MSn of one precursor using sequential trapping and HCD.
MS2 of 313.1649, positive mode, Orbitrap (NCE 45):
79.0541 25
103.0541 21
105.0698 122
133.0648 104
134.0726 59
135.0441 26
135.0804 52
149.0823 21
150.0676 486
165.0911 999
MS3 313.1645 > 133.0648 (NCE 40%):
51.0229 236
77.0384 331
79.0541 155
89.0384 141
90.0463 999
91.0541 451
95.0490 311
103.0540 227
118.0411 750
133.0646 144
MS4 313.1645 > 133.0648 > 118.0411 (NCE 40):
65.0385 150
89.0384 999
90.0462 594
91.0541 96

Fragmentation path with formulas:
C17H21N4O2+ -(C8H12N4O)-> C9H9O+ -(CH3)-> C8H6O+
Adduct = [M+H]+
Formula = C17H20N4O2
Smiles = COc1ccc(CCNc2nccn3nc(C)cc23)cc1OC
Name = N-[2-(3,4-dimethoxyphenyl)ethyl]-2-methylpyrazolo[1,5-a]pyrazin-4-amine
